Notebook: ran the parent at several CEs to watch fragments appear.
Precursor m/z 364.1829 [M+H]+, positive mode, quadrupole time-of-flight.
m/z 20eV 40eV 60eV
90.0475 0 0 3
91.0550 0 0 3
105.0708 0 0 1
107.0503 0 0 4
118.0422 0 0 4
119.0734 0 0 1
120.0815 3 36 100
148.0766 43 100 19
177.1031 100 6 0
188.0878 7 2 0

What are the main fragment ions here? 177.1031 C10H13N2O+; 148.0766 C9H10NO+. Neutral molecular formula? C22H22FN3O. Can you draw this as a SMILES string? c1cc2c(C3=CCN(Cc4ccc(C(=O)NC)cc4)CC3)c[nH]c2cc1F.
